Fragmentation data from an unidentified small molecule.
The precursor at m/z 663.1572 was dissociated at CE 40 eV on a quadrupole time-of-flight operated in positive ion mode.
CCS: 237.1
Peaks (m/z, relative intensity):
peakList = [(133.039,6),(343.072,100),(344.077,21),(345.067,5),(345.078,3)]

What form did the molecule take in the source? [2M+Na]+
Enter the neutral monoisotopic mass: 320.0831
Best-matching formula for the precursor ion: C30H32N4NaO8S2+
Fragment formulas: 343.072 C15H16N2NaO4S+
Fragment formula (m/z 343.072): C15H16N2NaO4S+
Give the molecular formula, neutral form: C15H16N2O4S
Number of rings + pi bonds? 9
Functional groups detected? amide; sulfone; benzene ring; pyridine
Annotation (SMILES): c1ccc(NC(=O)c2ccccc2S(=O)(=O)C(C)C)c(O)n1
